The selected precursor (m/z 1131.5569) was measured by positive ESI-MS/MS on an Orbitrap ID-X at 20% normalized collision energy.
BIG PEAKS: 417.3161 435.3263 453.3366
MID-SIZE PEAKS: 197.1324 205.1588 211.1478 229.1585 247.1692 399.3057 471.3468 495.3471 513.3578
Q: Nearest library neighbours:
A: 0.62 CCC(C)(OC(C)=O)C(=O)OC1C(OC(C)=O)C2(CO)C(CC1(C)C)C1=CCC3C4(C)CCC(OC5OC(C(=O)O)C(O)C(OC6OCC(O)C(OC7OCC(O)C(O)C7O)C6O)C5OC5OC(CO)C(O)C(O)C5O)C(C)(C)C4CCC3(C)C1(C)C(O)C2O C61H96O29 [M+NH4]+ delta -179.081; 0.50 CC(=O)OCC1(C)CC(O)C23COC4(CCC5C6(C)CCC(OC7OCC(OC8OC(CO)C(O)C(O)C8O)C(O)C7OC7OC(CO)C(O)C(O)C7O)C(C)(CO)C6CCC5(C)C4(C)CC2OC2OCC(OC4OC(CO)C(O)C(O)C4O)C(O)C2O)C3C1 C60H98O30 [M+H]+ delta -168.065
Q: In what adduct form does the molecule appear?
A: [M+H]+
Q: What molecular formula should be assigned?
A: C55H86O24
Q: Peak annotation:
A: 513.3578 C32H49O5+, 495.3471 C32H47O4+, 471.3468 C30H47O4+
Q: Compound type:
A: Prenol lipids / Terpene glycosides
Q: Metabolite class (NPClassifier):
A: Terpenoids > Triterpenoids > Oleanane triterpenoids
Q: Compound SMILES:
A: CC=C(C)C(=O)OC1C(O)C2(COC(C)=O)C(O)CC3(C)C(=CCC4C5(C)CCC(OC6OC(C(=O)O)C(OC7OC(CO)C(O)C(O)C7O)C(O)C6OC6OC(CO)C(O)C(O)C6O)C(C)(CO)C5CCC43C)C2CC1(C)C
